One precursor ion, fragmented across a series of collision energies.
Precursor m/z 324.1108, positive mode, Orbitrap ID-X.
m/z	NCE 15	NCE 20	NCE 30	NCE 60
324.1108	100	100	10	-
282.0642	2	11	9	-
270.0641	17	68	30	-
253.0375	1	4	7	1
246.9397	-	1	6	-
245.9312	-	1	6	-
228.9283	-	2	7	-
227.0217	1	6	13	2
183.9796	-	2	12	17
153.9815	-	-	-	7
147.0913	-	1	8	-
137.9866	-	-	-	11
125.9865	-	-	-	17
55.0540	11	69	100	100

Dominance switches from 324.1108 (C15H19ClN3O3+) to 55.0540 (C4H7+) across the collision energy range.
{"adduct": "[M+H]+", "formula": "C15H18ClN3O3", "smiles": "O=C(c1ccc([N+](=O)[O-])cc1Cl)N1CCN(CC2CC2)CC1"}
